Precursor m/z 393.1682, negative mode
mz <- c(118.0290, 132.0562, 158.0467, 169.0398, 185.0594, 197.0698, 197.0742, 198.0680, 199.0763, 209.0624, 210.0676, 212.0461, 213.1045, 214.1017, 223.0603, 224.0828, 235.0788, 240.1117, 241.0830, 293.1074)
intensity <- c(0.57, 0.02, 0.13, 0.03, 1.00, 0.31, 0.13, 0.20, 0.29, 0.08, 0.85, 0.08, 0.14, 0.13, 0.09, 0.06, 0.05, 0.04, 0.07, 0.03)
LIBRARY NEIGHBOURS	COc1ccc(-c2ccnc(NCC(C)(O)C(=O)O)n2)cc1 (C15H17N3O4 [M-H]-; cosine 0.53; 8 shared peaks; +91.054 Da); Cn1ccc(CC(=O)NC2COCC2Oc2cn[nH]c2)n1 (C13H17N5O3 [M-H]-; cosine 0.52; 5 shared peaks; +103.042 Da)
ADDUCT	[M-H]-
FORMULA	C20H22N6O3
GROUPS	amide; methoxy; benzene ring; pyrrolidine; pyrimidine
SMILES	COc1ccc(-c2nccc(N3CCC(NC(C)=O)(c4nc(C)no4)C3)n2)cc1
INSTRUMENT	Bruker timsTOF Pro 2
COLLISION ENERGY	60 eV
CCS	216.2
